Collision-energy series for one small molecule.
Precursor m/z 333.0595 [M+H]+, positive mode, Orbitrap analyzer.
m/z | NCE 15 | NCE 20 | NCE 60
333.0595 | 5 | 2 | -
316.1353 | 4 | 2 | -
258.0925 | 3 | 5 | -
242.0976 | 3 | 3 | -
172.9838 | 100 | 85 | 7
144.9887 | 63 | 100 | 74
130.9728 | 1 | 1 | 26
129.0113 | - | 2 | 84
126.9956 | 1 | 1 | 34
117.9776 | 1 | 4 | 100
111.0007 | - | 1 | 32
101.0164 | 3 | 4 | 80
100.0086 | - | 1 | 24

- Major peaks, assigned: 172.9838 C5H5N2OS2+; 144.9887 C4H5N2S2+; 129.0113 C4H5N2OS+; 126.9956 C4H3N2OS+; 111.0007 C4H3N2S+; 101.0164 C3H5N2S+; 100.0086 C3H4N2S+
- MolecularFormula: C13H12N6OS2
- Compound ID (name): 2-{[1-(4-methylphenyl)-1H-tetraazol-5-yl]sulfanyl}-N-(1,3-thiazol-2-yl)acetamide
- Output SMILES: Cc1ccc(-n2nnnc2SCC(=O)Nc2nccs2)cc1
